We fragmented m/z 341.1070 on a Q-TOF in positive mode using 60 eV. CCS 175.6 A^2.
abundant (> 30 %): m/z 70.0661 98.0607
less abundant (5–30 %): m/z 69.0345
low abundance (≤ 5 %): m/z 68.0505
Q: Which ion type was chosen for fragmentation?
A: [M+H]+
Q: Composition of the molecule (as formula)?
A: C16H18ClFN2O3
Q: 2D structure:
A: O=C1CCCN1CC(=O)N1CCOC(c2ccc(F)cc2Cl)C1
Q: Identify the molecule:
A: 1-{2-[2-(2-chloro-4-fluorophenyl)morpholin-4-yl]-2-oxoethyl}pyrrolidin-2-one
